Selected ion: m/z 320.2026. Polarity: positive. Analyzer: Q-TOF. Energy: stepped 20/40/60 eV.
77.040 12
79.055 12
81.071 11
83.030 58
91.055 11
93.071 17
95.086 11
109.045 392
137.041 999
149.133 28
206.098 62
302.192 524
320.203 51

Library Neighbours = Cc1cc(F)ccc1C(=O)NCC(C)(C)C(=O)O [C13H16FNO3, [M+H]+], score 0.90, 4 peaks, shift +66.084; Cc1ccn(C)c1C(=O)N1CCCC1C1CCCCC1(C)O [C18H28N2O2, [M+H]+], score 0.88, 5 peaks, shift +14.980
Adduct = [M+H]+
Formula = C19H26FNO2
Precursor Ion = C19H27FNO2+
Fragments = 302.192 C19H25FNO+, 137.041 C8H6FO+, 109.045 C7H6F+
Neutral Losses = H2O (water) to 302.192
Diagnostic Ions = 109.045 = fluorobenzyl
Smiles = Cc1ccc(C(=O)N2CCCC2C2CC(C)CCC2O)cc1F
Name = 2-[1-(3-fluoro-4-methylbenzoyl)pyrrolidin-2-yl]-4-methylcyclohexan-1-ol
